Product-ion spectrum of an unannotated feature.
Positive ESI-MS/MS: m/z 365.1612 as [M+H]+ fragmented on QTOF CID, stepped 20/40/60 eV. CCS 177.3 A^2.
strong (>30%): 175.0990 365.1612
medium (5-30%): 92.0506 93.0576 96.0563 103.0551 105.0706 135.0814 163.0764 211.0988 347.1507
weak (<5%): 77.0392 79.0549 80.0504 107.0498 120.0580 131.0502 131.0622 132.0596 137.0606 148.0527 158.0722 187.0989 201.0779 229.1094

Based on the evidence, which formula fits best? C20H20N4O3. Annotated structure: COc1ccc2c(c1)CC(C(=O)Nc1ccn(Cc3ccncc3)n1)CO2.
